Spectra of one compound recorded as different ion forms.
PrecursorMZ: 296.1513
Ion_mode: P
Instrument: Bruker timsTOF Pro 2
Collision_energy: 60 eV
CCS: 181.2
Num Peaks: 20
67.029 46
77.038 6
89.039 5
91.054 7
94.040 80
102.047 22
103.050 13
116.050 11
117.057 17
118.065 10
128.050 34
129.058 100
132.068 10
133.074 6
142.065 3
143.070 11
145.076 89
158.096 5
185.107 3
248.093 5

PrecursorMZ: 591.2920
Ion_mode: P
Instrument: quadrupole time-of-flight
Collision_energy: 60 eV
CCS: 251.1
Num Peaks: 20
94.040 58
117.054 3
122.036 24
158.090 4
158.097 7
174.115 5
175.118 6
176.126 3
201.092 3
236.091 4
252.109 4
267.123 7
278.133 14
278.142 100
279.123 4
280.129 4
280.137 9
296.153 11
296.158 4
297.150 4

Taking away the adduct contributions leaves 295.1440 from 296.1513 as [M+H]+, 295.1424 from 591.2920 as [2M+H]+.
1. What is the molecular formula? C16H17N5O
2. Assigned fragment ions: from the [2M+H]+ precursor, 296.153 C16H18N5O+, 278.142 C16H16N5+, 158.097 C11H12N+, 122.036 C5H4N3O+, 94.040 C4H4N3+
3. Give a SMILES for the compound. CCCn1ccc2cc(NC(=O)c3nccnc3N)ccc21
4. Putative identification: 3-amino-N-(1-propyl-1H-indol-5-yl)pyrazine-2-carboxamide
